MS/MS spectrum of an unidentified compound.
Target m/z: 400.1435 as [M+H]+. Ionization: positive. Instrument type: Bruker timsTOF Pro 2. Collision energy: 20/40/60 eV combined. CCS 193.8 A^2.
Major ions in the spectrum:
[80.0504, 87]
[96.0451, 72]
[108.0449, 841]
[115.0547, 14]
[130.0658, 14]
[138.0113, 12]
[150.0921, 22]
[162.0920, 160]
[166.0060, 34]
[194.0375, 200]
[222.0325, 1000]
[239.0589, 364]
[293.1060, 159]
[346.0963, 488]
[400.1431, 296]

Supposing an [M+H]+ ion, M works out to 400.1435 - 1.0073 = 399.1362 Da.
Mass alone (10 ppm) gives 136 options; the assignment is C21H22ClN3O3, error +3.1 ppm, RDBE 12.
Major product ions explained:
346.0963 C17H17ClN3O3+, loss of C4H6
239.0589 C11H12ClN2O2+, loss of C10H11NO
222.0325 C11H9ClNO2+, loss of C10H14N2O
194.0375 C10H9ClNO+, loss of C11H14N2O2
162.0920 C10H12NO+, loss of C11H11ClN2O2
108.0449 C6H6NO+, loss of C15H17ClN2O2
80.0504 C5H6N+, loss of C16H17ClN2O3
Candidate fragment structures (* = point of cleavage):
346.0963 *Oc1ccc(CNC(=O)c2cc(N3CCCC3=O)ccc2Cl)cn1
239.0589 *NC(=O)c1cc(N2CCCC2=O)ccc1Cl
222.0325 *C(=O)c1cc(N2CCCC2=O)ccc1Cl
194.0375 *c1cc(N2CCCC2=O)ccc1Cl
Note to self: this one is O=C(NCc1ccc(OCC2CC2)nc1)c1cc(N2CCCC2=O)ccc1Cl, C21H22ClN3O3.
